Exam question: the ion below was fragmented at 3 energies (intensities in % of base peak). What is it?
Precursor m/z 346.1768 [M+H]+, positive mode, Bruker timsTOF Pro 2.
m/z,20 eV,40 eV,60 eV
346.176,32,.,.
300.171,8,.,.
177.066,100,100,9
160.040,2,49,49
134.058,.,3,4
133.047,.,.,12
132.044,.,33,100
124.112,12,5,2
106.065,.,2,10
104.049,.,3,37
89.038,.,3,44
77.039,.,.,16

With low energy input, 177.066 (C9H9N2O2+) is the prominent product ion; with high energy input, 132.044 (C8H6NO+) is.
FRAGMENTS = 177.066 C9H9N2O2+, 160.040 C9H6NO2+, 132.044 C8H6NO+, 124.112 C8H14N+, 104.049 C7H6N+, 89.038 C7H5+, 77.039 C6H5+
FORMULA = C18H23N3O4
SMILES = NC(=O)NCc1ccc(C(=O)N2C(C(=O)O)CC3CCCCC32)cc1
